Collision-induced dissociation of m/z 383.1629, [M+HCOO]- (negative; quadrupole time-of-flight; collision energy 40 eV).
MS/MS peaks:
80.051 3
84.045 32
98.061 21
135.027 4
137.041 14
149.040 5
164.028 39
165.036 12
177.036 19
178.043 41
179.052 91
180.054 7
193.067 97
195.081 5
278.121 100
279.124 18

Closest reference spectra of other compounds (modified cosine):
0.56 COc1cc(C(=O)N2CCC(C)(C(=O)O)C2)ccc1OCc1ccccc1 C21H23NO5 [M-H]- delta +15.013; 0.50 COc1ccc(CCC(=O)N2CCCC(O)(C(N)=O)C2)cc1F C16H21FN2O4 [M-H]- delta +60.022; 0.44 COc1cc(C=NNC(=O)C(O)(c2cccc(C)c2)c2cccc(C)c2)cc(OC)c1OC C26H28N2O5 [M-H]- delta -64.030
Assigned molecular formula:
C17H23FN2O4
What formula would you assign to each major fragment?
278.121 C15H17FNO3-; 193.067 C11H10FO2-; 179.052 C10H8FO2-; 178.043 C10H7FO2-; 164.028 C9H5FO2-
Elucidated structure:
COc1ccc(CCC(=O)N2CCCC(O)(CC(N)=O)C2)cc1F
